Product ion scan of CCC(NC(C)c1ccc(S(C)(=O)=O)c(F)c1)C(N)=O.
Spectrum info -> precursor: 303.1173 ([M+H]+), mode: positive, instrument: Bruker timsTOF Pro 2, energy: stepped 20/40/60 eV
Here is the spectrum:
139.056 100
103.087 52
91.054 44
201.039 42
258.096 40
109.045 32
111.061 13
303.119 9
119.050 8
95.030 7
122.053 6
101.039 6
